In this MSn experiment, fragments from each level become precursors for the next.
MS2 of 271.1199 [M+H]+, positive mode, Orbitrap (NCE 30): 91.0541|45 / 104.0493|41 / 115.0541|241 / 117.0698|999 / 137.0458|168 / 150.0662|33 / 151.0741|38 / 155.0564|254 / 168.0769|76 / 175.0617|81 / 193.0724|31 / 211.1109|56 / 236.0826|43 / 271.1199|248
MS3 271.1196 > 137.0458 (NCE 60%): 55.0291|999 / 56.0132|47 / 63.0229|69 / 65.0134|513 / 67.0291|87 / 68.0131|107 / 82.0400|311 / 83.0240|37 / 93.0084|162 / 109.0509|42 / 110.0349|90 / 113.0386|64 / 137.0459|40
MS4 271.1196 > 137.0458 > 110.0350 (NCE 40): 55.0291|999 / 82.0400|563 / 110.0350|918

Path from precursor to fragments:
C14H15N4O2+ -(C9H10O)-> C5H5N4O+ -(CHN)-> C4H4N3O+
Formula	C14H14N4O2
Smiles	O=C(NO)c1cnc(NC2(c3ccccc3)CC2)nc1
